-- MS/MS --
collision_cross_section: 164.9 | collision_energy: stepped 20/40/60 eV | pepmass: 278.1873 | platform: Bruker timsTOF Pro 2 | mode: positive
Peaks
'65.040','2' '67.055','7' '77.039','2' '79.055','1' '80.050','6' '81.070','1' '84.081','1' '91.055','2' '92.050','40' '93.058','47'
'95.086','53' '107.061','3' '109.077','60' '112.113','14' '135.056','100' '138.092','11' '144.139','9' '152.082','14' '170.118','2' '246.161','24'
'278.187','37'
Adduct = [M+H]+
Formula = C15H23N3O2
Smiles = COCCC1(CNC(=O)NCc2cccnc2)CCC1
